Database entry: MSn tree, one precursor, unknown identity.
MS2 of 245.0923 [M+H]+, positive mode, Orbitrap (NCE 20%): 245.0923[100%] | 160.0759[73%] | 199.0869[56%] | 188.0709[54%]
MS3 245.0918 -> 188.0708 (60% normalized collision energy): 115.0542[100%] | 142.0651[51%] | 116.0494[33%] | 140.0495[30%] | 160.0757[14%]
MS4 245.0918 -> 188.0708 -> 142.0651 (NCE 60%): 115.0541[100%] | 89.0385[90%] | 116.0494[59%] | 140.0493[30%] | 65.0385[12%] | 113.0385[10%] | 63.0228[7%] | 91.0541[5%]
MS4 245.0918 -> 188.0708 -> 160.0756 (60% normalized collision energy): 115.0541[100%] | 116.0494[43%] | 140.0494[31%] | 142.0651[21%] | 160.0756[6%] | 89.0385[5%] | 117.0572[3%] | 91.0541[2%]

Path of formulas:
C13H13N2O3+ -(C2H3NO)-> C11H10NO2+ -(CH2O2)-> C10H8N+
C13H13N2O3+ -(C2H3NO)-> C11H10NO2+ -(CO)-> C10H10NO+
Predicted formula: C13H12N2O3. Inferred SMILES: c12ccccc1nc(C(=O)NCC(=O)O)cc2C.
